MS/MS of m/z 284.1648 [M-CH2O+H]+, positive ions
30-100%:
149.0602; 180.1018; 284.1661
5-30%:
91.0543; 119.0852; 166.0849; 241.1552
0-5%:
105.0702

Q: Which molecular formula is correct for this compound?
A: C19H23NO3
Q: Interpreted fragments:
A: 180.1018 C10H14NO2+; 166.0849 C9H12NO2+; 149.0602 C9H9O2+; 119.0852 C9H11+; 105.0702 C8H9+; 91.0543 C7H7+
Q: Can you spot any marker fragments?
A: 91.0543 = benzyl/tropylium
Q: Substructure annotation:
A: amide, methoxy, benzene ring
Q: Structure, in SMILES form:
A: COCc1ccc(C(=O)NC(C)(COC)c2ccccc2)cc1
Q: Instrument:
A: Bruker timsTOF Pro 2
Q: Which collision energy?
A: 20 eV
Q: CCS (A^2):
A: 169.9
